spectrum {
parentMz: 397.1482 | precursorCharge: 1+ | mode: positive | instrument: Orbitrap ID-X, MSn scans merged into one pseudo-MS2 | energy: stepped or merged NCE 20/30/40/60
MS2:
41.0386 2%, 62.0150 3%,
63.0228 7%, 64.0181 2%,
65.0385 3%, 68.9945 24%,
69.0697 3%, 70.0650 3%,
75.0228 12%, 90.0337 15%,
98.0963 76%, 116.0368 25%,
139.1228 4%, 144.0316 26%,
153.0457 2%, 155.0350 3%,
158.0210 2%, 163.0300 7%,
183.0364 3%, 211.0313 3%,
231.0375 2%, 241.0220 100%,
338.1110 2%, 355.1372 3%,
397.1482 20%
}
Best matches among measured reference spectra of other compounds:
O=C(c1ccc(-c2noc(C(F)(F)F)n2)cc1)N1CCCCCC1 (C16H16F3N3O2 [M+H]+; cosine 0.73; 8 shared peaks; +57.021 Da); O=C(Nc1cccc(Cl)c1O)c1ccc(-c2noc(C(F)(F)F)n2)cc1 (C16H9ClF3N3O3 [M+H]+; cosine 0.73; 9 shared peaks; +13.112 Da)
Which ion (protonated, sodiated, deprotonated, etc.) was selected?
[M+H]+
Neutral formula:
C18H19F3N4O3
What's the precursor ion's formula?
C18H20F3N4O3+
Assign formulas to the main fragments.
241.0220 C10H4F3N2O2+; 144.0316 C8H4N2O+; 98.0963 C6H12N+
What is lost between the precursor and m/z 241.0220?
C8H16N2O
2D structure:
FC(F)(F)c1nc(-c2ccc(C(=O)N3CCC(CNC(C)=O)CC3)cc2)no1
